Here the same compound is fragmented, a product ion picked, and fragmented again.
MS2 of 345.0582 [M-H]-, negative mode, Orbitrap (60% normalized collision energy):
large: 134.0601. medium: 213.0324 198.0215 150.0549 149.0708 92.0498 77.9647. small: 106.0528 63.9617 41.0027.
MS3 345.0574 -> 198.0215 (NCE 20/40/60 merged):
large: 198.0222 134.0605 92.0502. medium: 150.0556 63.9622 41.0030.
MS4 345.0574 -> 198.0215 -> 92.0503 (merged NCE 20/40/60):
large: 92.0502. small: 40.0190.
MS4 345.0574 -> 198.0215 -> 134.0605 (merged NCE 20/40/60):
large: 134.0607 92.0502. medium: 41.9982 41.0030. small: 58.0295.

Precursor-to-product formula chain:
C13H17N2O5S2- -(C5H9NO2S)-> C8H8NO3S- -(C2H2O3S)-> C6H6N-
C13H17N2O5S2- -(C5H9NO2S)-> C8H8NO3S- -(O2S)-> C8H8NO-
Question: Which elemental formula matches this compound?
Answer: C13H18N2O5S2
Question: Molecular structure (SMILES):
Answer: CSCCC(NS(=O)(=O)c1ccc(NC(C)=O)cc1)C(=O)O
